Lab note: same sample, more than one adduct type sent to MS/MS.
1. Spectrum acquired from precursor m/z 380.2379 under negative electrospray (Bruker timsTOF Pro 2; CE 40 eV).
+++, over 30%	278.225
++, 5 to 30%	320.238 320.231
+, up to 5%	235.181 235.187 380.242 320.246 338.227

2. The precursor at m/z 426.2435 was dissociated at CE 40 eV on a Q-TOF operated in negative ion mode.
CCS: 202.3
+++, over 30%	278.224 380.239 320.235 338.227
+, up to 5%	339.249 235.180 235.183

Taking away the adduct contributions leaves 381.2452 from 380.2379 as [M-H]-, 381.2453 from 426.2435 as [M+HCOO]-.
Formula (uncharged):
C20H35N3O2S
What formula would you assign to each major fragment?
from the [M-H]- precursor, 320.231 C18H30N3O2-; 278.225 C16H28N3O-; 235.181 C14H23N2O-
What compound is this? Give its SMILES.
CC(=O)NC1(C(=O)NCC2(N3CCSCC3)CCCCC2)CCCCC1
